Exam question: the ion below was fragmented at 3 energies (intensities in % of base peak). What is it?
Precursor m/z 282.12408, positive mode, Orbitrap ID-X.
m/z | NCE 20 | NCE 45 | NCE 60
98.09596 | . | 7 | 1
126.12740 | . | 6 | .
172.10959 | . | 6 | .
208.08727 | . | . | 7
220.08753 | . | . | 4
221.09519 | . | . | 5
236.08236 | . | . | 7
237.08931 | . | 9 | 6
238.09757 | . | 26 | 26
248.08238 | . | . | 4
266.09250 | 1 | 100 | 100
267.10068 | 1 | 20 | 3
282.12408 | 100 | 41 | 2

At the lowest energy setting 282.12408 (C16H16N3O2+) is the base peak; at the highest, 266.09250 (C15H12N3O2+) is.
ADDUCT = [M+H]+
FRAGMENTS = 267.10068 C15H13N3O2+; 266.09250 C15H12N3O2+; 238.09757 C14H12N3O+
FORMULA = C16H15N3O2
SMILES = COc1cc2ncnc(Nc3ccccc3)c2cc1OC
